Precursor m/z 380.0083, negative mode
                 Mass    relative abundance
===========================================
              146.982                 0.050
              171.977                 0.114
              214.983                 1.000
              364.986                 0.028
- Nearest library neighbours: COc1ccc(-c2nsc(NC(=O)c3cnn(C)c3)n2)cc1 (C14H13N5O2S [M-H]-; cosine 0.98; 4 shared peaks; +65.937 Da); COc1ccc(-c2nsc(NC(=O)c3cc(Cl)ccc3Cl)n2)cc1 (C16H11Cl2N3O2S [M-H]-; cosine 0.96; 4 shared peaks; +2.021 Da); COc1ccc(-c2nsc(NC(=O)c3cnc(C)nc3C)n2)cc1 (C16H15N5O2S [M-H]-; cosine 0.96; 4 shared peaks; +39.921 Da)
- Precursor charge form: [M-H]-
- Monoisotopic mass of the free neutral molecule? 381.0150
- Formula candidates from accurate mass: C15H11NO9S (+0.3 ppm), C16H10ClF2N3O2S (+1.4 ppm), C15H15Cl2F2NO2S (-3.4 ppm), C14H10ClFN5O3P (-10.0 ppm); 176 CHNOPSFCl formulas within 10 ppm
- Give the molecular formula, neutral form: C16H10ClF2N3O2S
- Inferred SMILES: COc1cccc(-c2nsc(NC(=O)c3cc(F)c(F)cc3Cl)n2)c1
- Exam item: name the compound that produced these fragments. 2-chloro-4,5-difluoro-N-[3-(3-methoxyphenyl)-1,2,4-thiadiazol-5-yl]benzamide
- Instrument: Bruker timsTOF Pro 2
- Collision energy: 40 eV
- CCS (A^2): 185.6
